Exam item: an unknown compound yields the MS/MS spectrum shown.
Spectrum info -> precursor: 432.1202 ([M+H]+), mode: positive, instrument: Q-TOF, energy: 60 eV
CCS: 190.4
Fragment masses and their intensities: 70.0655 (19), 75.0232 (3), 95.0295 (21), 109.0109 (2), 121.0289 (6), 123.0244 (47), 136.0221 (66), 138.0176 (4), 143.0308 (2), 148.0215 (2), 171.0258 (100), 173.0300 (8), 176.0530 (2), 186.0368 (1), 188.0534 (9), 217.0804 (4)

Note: [M+H]+ assumed; M = 432.1202 - 1.0073 = 431.1129 Da.
formula_candidates=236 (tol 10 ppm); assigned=C21H19F2N3O3S; error=+3.3 ppm; rdbe=13
Taking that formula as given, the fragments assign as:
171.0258 C11H7S+, loss of C10H13F2N3O3
136.0221 C7H6NS+, loss of C14H14F2N2O3
123.0244 C7H4FO+, loss of C14H16FN3O2S
95.0295 C6H4F+, loss of C15H16FN3O3S
70.0655 C4H8N+, loss of C17H12F2N2O3S; pyrrolinium (proline/pyrrolidine immonium)
Assign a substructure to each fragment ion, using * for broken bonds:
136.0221 *c1nc2ccccc2s1
70.0655 *C1CCCN1*
We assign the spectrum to N-{2-[2-(1,3-benzothiazol-2-yl)pyrrolidin-1-yl]-2-oxoethyl}-2-(difluoromethoxy)benzamide, formula C21H19F2N3O3S, SMILES O=C(NCC(=O)N1CCCC1c1nc2ccccc2s1)c1ccccc1OC(F)F.
